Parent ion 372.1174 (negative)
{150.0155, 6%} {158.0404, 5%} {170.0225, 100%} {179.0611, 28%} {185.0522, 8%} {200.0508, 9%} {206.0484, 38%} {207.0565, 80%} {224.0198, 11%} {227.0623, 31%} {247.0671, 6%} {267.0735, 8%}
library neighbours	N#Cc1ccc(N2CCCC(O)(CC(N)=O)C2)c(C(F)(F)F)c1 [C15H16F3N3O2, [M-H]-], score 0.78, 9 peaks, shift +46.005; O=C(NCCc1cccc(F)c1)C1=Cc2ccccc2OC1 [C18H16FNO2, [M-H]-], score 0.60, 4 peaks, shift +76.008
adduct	[M+HCOO]-
neutral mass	327.1195
formula	C15H16F3N3O2
fragments	227.0623 C13H8FN2O-, 185.0522 C11H6FN2-, 179.0611 C12H7N2-, 170.0225 C8H3F3N-, 150.0155 C8H2F2N-
smiles	c1(C(F)(F)F)ccc(N2CCCC(O)(CC(N)=O)C2)cc1C#N
name	2-{1-[3-cyano-4-(trifluoromethyl)phenyl]-3-hydroxypiperidin-3-yl}acetamide
instrument	Bruker timsTOF Pro 2
collision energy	40 eV
ccs	177.8
